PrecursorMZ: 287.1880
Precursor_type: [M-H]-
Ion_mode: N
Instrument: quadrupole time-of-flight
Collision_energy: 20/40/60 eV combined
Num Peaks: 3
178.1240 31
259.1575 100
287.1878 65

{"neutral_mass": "288.1950", "candidate_formulas": "C16H24N4O (+0.9 ppm), C16H32S2 (+2.5 ppm), C14H29N2O2P (-4.8 ppm), C15H28O5 (+5.6 ppm); 8 CHNOPSFCl formulas within 10 ppm", "formula": "C16H24N4O", "smiles": "CCn1cnnc1CNC(=O)C1C2CC3CC(C2)CC1C3", "name": "N-[(4-ethyl-4H-1,2,4-triazol-3-yl)methyl]adamantane-2-carboxamide"}
